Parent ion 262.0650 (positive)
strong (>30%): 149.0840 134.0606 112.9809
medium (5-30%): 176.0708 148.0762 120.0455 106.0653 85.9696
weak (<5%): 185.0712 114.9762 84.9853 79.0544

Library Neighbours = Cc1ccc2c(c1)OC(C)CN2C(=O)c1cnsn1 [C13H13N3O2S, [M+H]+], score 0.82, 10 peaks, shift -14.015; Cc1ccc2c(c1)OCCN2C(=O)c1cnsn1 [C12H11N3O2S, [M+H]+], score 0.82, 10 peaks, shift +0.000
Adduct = [M+H]+
Candidate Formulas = C12H11N3O2S (+2.0 ppm), C9H12FN3O3S (-2.4 ppm), C9H9F6NO (-4.3 ppm), C6H13F2N3O4S (-6.7 ppm), C8H11N3O7 (-7.6 ppm); 32 CHNOPSFCl formulas within 10 ppm
Formula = C12H11N3O2S
Fragments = 149.0840 C9H11NO+, 134.0606 C8H8NO+, 112.9809 C3HN2OS+
Smiles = CC1COc2ccccc2N1C(=O)c1cnsn1
Instrument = Bruker timsTOF Pro 2
Collision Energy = 40 eV
Ccs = 151.6
